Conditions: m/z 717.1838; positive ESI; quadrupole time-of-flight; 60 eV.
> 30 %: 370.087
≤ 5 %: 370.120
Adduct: [2M+Na]+
Neutral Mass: 347.0969
Formula: C18H15F2NO4
